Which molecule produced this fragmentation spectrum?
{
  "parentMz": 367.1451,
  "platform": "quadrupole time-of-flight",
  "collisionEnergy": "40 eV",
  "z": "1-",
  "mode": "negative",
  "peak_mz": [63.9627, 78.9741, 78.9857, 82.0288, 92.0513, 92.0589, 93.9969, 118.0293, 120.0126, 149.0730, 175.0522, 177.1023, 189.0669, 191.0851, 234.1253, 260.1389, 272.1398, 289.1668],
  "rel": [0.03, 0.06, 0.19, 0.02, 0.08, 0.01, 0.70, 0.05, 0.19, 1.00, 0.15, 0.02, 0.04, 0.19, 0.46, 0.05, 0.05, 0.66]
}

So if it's [M-H]-, the molecule itself is 367.1451 + 1.0073 = 368.1524 Da.
The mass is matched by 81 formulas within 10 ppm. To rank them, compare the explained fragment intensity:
C16H24N4O4S +1.5 ppm, 100%
C15H22FN6O2P -0.6 ppm, 99%
C10H25N8O3PS +4.3 ppm, 99%
A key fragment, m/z 63.9627, matches O2S- derived from C16H24N4O4S and has no counterpart in C15H22FN6O2P.
Chosen: C16H24N4O4S. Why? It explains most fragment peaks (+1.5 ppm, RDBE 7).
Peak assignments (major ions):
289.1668 C15H21N4O2-, loss of CH2O2S
234.1253 C12H16N3O2-, loss of C4H7NO2S
191.0851 C7H15N2O2S-, loss of C9H8N2O2
149.0730 C8H9N2O-, loss of C8H14N2O3S
93.9969 CH4NO2S-, loss of C15H19N3O2
Likely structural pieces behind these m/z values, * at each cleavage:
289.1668 *N1CCCN(CC(=O)Nc2cccc(C(=O)NC)c2)CC1
191.0851 *CN1CCCN(S(C)(=O)=O)CC1
149.0730 *Nc1cccc(C(=O)NC)c1
93.9969 *N(*)S(C)(=O)=O
Verdict: CNC(=O)c1cccc(NC(=O)CN2CCCN(S(C)(=O)=O)CC2)c1 (formula C16H24N4O4S).
